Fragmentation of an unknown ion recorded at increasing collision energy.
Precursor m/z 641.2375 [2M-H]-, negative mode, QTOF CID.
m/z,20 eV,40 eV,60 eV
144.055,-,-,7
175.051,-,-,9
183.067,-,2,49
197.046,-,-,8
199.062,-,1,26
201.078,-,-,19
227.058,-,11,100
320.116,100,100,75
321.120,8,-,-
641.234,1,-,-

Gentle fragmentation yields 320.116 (C17H14N5O2-) as the main ion, while stronger fragmentation makes 227.058 (C11H7N4O2-) the main ion.
Question: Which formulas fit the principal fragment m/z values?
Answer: 320.116 C17H14N5O2-, 227.058 C11H7N4O2-, 201.078 C10H9N4O-, 199.062 C10H7N4O-, 183.067 C10H7N4-
Question: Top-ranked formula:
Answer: C17H15N5O2
Question: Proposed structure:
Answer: O=C(CNC(=O)c1cccc(-c2ncn[nH]2)c1)Nc1ccccc1
Question: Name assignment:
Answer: N-phenyl-2-{[3-(1H-1,2,4-triazol-5-yl)phenyl]formamido}acetamide
